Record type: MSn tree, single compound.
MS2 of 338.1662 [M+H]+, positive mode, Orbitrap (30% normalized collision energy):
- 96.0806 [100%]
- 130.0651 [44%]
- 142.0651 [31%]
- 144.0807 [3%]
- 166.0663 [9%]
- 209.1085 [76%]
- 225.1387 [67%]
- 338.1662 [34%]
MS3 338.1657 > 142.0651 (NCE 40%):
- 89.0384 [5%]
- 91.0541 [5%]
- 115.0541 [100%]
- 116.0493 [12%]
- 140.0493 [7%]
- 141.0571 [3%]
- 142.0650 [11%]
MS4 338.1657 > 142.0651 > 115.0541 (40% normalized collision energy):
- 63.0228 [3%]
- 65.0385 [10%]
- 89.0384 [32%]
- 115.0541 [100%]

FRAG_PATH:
C20H21FN3O+ -(C10H13FN2O)-> C10H8N+ -(CHN)-> C9H7+
Q: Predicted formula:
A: C20H20FN3O
Q: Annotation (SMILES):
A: Fc1ccc(OCC2CCN(Cc3ccnc4ccccc34)C2)nc1
Q: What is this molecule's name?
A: 4-[(3-{[(5-fluoropyridin-2-yl)oxy]methyl}pyrrolidin-1-yl)methyl]quinoline
